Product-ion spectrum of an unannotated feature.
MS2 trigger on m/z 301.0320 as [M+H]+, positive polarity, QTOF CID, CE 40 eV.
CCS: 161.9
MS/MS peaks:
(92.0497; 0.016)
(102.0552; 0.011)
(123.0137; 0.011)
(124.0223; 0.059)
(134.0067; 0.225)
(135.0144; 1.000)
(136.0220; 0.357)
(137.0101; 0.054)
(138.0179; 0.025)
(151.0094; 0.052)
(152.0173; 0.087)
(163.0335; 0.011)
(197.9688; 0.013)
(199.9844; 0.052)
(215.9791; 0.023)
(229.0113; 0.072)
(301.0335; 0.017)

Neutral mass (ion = [M+H]+): 301.0320 - 1.0073 = 300.0247 Da.
Of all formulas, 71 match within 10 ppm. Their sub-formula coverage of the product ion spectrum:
C11H12N2O4S2 +2.9 ppm, 100%
C9H9N4O6P -4.2 ppm, 100%
C10H9ClN4O5 -4.7 ppm, 100%
C9H9FN6OS2 -5.4 ppm, 100%
Fragment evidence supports C11H12N2O4S2 and C9H9N4O6P equally; accepted formula C11H12N2O4S2 at +2.9 ppm with RDBE 7.
Fragments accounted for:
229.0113 C8H9N2O2S2+, loss of C3H4O2
199.9844 C7H6NO2S2+, loss of C4H7NO2
136.0220 C7H6NS+, loss of C4H7NO4S
135.0144 C7H5NS+, loss of C4H8NO4S
134.0067 C7H4NS+, loss of C4H9NO4S
Annotation: CC(C(=O)O)N(C)S(=O)(=O)c1cnc2ccsc2c1, C11H12N2O4S2
